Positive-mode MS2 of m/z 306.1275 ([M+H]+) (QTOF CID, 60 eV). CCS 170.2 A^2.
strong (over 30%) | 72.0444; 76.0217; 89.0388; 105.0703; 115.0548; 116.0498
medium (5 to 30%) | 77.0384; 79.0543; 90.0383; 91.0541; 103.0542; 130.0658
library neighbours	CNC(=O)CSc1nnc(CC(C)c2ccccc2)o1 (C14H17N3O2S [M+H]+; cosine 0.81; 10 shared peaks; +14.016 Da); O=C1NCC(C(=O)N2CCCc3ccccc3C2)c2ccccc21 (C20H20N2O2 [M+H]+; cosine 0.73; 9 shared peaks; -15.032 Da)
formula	C15H19N3O2S
fragments	105.0703 C8H9+; 89.0388 C7H5+; 72.0444 C3H6NO+
rdbe	8
smiles	CC(Cc1nnc(SCC(=O)N(C)C)o1)c1ccccc1
